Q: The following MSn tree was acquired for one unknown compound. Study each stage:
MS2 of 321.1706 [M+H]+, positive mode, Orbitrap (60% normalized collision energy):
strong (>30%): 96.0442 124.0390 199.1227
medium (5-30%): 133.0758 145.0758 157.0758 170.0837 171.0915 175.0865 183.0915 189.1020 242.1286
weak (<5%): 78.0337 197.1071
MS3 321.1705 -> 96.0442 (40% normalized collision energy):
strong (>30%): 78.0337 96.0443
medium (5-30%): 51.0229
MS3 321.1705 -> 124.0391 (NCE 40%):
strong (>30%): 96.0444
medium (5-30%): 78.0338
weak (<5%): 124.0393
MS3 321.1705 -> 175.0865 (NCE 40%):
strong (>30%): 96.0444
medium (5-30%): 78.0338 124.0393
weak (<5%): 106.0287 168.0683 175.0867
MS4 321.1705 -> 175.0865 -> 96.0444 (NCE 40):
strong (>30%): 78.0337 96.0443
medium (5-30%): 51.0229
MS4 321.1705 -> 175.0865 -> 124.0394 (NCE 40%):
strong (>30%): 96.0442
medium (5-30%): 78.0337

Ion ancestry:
C19H21N4O+ -(C14H15N3)-> C5H6NO+
C19H21N4O+ -(C9H10N2)-> C10H11N2O+ -(C5H5N)-> C5H6NO+
Question: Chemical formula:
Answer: C19H20N4O
Question: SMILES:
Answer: Cn1c(C2CCCCN2C(=O)c2ccccn2)nc2ccccc21
